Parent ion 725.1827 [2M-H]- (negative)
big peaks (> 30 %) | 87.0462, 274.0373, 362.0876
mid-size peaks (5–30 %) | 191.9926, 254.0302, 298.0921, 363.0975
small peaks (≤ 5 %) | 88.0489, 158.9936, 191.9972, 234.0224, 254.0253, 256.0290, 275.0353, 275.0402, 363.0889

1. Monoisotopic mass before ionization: 363.0952
2. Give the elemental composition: C15H19F2NO5S
3. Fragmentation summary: 87.0462 C4H7O2-
4. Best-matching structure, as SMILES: CC(C)(C(=O)O)C1(O)CCN(S(=O)(=O)c2cccc(F)c2F)CC1
5. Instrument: Bruker timsTOF Pro 2
6. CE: 60 eV
7. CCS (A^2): 249.0
